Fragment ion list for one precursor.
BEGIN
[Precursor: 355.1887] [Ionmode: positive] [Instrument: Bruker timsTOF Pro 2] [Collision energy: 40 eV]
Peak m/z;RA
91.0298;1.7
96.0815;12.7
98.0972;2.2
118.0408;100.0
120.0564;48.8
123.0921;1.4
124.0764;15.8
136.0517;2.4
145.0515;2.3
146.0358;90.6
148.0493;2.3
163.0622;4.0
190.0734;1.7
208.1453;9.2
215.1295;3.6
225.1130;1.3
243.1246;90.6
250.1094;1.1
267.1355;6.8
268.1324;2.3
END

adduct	[M+H]+
formula	C18H22N6O2
smiles	CC(C)c1nc(C2CCCCCN2C(=O)c2nccn3ccnc23)no1
